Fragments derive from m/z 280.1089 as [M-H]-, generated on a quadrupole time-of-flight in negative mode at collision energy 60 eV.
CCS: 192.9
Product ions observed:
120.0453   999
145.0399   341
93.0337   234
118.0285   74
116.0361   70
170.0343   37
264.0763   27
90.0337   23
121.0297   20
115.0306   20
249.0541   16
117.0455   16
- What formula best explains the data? C16H15N3O2
- SMILES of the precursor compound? COc1ccc(CNc2nc3ccccc3c(=O)[nH]2)cc1
